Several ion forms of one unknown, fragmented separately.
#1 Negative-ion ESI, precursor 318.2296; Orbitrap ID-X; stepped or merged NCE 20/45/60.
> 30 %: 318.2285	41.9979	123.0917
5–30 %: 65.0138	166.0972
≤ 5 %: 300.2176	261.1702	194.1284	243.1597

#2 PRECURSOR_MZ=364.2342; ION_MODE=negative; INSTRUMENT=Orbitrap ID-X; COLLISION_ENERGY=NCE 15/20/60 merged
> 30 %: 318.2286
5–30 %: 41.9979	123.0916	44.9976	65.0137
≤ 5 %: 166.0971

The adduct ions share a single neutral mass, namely 319.2369 from 318.2296 as [M-H]-; 319.2360 from 364.2342 as [M+HCOO]-.
Question: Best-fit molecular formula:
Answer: C17H29N5O
Question: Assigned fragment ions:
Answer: from the [M+HCOO]- precursor, 166.0971 C8H12N3O-, 123.0916 C7H11N2-, 65.0137 C3HN2-, 41.9979 CNO-
Question: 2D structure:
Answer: CC1(C)CC(=NNC(=O)c2cc(C(C)(C)C)[nH]n2)CC(C)(C)N1
